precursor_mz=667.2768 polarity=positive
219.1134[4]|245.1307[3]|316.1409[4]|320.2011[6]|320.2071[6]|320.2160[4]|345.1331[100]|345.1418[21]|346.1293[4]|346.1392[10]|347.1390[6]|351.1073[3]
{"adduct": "[2M+Na]+", "formula": "C18H18N4O2", "smiles": "Cc1ccc(Oc2ccc(NC(=O)c3cn[nH]c3C)cn2)cc1C", "name": "N-[6-(3,4-dimethylphenoxy)pyridin-3-yl]-5-methyl-1H-pyrazole-4-carboxamide", "instrument": "Bruker timsTOF Pro 2", "collision_energy": "40 eV", "ccs": "260.2"}
